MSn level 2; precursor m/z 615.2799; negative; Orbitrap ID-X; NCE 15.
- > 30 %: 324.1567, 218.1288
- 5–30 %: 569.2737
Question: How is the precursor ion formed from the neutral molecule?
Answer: [M+HCOO]-
Question: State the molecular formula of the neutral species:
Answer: C29H34N10O3
Question: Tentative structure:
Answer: C1CN(c2nc(-c3ccc(NC(=O)Nc4ccc(C(=O)N5CCN(C)CC5)cc4)cc3)nc3c2nnn3CC)CCO1
